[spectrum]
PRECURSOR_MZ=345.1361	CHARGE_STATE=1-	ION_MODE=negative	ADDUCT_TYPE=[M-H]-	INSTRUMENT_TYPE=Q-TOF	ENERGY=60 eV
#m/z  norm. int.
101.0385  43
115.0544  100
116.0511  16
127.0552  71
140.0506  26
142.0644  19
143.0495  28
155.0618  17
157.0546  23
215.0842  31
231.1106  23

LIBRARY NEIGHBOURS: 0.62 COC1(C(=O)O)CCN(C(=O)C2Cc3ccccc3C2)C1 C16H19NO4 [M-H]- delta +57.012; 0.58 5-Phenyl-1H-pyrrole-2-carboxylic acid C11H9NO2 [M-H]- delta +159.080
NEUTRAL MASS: 346.1430
FORMULA: C20H18N4O2
FRAGMENTS: 140.0506 C10H6N-, 115.0544 C9H7-, 101.0385 C8H5-
RDBE: 14
SMILES: CC(NC(=O)c1cnnc(-c2ccccc2)c1)(C(N)=O)c1ccccc1
